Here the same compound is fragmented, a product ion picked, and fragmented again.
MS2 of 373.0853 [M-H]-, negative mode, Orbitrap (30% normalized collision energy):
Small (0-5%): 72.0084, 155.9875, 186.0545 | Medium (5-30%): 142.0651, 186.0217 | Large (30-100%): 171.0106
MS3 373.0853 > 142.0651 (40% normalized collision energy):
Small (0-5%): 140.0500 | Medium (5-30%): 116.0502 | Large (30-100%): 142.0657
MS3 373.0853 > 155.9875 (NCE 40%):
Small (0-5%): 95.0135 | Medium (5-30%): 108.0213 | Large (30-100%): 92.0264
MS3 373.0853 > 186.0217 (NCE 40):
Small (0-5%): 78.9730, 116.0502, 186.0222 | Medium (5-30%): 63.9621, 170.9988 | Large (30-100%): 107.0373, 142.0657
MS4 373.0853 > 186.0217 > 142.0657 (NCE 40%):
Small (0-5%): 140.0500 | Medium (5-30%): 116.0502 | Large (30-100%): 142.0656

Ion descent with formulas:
C18H17N2O5S- -(C8H9NO5S)-> C10H8N-
C18H17N2O5S- -(C12H13N2O2)-> C6H4O3S-
C18H17N2O5S- -(C11H9NO2)-> C7H8NO3S-
Formula	C18H18N2O5S
Smiles	COc1ccc(S(=O)(=O)NC(Cc2c[nH]c3ccccc23)C(=O)O)cc1
